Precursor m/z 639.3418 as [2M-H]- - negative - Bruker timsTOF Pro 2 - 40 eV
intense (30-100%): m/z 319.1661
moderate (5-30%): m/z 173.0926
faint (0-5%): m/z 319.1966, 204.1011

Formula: C17H24N2O4
Fragments: 319.1661 C17H23N2O4-; 173.0926 C7H13N2O3-
Rdbe: 7
Smiles: Cc1ccc(C)c(CC(=O)N2CC(O)C(N(C)CC(=O)O)C2)c1
